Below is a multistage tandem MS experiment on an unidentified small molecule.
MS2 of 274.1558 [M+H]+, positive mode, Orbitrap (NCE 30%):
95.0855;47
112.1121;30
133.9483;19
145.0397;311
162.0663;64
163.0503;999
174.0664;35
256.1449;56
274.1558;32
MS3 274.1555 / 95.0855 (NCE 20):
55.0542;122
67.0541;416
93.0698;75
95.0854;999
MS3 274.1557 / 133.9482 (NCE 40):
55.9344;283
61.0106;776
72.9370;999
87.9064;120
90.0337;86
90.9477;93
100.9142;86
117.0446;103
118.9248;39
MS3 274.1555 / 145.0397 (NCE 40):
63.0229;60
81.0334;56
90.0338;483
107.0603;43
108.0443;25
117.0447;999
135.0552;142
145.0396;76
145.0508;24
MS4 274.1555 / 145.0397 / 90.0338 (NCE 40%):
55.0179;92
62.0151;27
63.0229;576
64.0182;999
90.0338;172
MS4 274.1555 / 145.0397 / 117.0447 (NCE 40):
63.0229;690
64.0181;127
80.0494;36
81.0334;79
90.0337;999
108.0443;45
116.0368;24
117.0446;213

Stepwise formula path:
C15H20N3O2+, minus C8H9N3O2 gives C7H11+
C15H20N3O2+, minus C7H15NO gives C8H5N2O+, minus C2HNO gives C6H4N+
C15H20N3O2+, minus C7H15NO gives C8H5N2O+, minus CO gives C7H5N2+
{"formula": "C15H19N3O2", "smiles": "O=C(NCC(O)C1CCCC1)c1cc2cccnc2[nH]1"}
